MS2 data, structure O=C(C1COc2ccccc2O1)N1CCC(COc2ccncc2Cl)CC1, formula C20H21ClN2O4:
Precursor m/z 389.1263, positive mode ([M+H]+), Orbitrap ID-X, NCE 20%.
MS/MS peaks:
260.128:999[C15H18NO3+] 98.096:110[C6H12N+] 232.133:78[C14H18NO2+] 130.005:48[C5H5ClNO+] 135.044:21[C8H7O2+]
